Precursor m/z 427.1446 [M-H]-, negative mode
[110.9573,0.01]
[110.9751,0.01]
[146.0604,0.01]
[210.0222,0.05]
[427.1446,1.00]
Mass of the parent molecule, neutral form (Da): 428.1518. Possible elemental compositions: C21H24N4O4S (+0.1 ppm), C24H21ClN6 (+0.6 ppm), C11H22F2N10O4S (+1.1 ppm), C16H31Cl2N4O3P (+1.9 ppm); 101 CHNOPSFCl formulas within 5 ppm. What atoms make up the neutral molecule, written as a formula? C21H24N4O4S. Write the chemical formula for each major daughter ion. 210.0222 C9H8NO3S-. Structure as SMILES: CN1C(=O)Cc2cc(S(=O)(=O)CCC(=O)N3CCN(c4ccccn4)CC3)ccc21. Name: 1-METHYL-5-{3-OXO-3-[4-(PYRIDIN-2-YL)PIPERAZIN-1-YL]PROPANESULFONYL}-2,3-DIHYDRO-1H-INDOL-2-ONE. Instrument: Orbitrap ID-X. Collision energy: NCE 20%.
